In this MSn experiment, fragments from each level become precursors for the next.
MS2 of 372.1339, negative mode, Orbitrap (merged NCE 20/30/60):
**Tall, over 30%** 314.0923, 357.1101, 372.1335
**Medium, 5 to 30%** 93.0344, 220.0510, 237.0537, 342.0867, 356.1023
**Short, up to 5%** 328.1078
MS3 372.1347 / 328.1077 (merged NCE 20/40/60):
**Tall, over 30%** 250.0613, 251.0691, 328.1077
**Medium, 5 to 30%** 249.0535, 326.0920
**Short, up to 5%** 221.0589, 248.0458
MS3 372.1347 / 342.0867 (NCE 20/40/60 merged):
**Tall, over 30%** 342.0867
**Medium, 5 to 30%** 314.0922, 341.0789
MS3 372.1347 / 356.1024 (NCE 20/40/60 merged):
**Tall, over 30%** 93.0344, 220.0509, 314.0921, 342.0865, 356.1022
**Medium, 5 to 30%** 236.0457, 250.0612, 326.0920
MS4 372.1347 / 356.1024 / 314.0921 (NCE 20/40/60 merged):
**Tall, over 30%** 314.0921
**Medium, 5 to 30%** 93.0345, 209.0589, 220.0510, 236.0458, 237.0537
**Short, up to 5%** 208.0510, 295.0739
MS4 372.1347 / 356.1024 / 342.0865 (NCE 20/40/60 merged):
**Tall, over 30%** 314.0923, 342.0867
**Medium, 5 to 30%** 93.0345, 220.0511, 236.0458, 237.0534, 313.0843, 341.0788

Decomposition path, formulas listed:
C22H18N3O3-, minus C2H4O gives C20H14N3O2-
C22H18N3O3-, minus C2H6 gives C20H12N3O3-
C22H18N3O3-, minus CH4 gives C21H14N3O3-, minus C2H2O gives C19H12N3O2-
C22H18N3O3-, minus CH4 gives C21H14N3O3-, minus CH2 gives C20H12N3O3-
1. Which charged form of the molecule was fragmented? [M-H]-
2. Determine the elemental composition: C22H19N3O3
3. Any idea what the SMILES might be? COc1cc2ncnc(Nc3ccc(Oc4ccccc4)cc3)c2cc1OC
